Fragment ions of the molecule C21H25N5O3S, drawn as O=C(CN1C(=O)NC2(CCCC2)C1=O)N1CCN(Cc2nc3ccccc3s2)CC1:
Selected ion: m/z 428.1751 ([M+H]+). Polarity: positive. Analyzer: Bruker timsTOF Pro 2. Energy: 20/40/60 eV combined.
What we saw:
99.0919 (0.33) [C5H11N2+]
139.0873 (0.38) [C7H11N2O+]
148.0222 (0.10) [C8H6NS+]
167.0822 (0.15) [C8H11N2O2+]
234.1062 (0.07) [C12H16N3S+]
238.1194 (0.13) [C11H16N3O3+]
293.1614 (1.00) [C14H21N4O3+]
428.1759 (0.98) [C21H26N5O3S+]
